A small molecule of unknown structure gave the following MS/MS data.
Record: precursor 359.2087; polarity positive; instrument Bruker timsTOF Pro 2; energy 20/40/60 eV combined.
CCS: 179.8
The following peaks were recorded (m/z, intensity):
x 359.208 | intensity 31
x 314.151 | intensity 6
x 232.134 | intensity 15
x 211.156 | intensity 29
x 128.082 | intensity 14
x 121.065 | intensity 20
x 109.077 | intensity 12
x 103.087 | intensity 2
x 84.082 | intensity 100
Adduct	[M+H]+
Neutral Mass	358.2005
Fragments	314.151 C17H20N3O3+, 232.134 C14H18NO2+, 211.156 C10H19N4O+, 128.082 C5H10N3O+, 121.065 C8H9O+, 109.077 C6H9N2+, 84.082 C5H10N+
Diagnostic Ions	121.065 = methoxybenzyl, 84.082 = tetrahydropyridinium (piperidine type)
Formula	C19H26N4O3
Rdbe	9
Name	1-(2-{5-[(dimethylamino)methyl]-1,3,4-oxadiazol-2-yl}piperidin-1-yl)-2-(4-methoxyphenyl)ethan-1-one
Smiles	COc1ccc(CC(=O)N2CCCCC2c2nnc(CN(C)C)o2)cc1
